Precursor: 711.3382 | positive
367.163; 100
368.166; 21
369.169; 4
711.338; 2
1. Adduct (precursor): [2M+Na]+
2. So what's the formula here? C19H24N2O4
3. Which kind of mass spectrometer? Bruker timsTOF Pro 2
4. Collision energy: 20 eV
5. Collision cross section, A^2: 273.7
